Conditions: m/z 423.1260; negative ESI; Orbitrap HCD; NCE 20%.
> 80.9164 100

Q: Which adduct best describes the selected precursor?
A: [M+Cl]-
Q: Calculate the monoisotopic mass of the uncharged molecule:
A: 388.1569
Q: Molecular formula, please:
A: C19H24N4O3S
